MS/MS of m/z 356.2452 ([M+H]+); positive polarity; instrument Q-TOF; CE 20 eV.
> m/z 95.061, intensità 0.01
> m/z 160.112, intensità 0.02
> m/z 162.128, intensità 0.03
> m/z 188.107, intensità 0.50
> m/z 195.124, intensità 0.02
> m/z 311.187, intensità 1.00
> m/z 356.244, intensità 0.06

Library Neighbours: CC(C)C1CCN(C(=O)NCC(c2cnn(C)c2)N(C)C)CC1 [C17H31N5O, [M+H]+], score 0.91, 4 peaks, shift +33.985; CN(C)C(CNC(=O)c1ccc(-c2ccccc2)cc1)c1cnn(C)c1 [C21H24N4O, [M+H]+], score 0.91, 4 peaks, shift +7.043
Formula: C20H29N5O
Fragments: 311.187 C18H23N4O+; 188.107 C12H14NO+
Smiles: Cc1cc(C)c2c(c1)CCN(C(=O)NCC(c1cnn(C)c1)N(C)C)C2
